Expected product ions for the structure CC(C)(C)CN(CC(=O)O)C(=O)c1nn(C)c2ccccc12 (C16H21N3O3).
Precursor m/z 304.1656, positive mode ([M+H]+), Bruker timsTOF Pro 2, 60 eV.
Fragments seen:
77.0393 = 31 "C6H5+" / 90.0341 = 4 / 102.0345 = 3 "C7H4N+" / 104.0501 = 48 / 129.0463 = 4 "C8H5N2+" / 131.0613 = 8 "C8H7N2+" / 159.0565 = 100 "C9H7N2O+"
Collision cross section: 169.9
